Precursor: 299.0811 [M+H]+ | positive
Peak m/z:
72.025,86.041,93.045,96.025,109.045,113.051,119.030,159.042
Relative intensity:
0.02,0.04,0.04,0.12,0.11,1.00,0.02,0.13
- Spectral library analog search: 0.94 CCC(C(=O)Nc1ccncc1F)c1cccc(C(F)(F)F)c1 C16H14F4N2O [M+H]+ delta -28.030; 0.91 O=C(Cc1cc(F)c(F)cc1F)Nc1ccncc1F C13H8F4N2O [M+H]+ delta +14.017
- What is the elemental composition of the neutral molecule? C14H10F4N2O
- SMILES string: O=C(Cc1cccc(C(F)(F)F)c1)Nc1ccncc1F
- MS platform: Bruker timsTOF Pro 2
- Which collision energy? 60 eV
- Collision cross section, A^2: 166.0
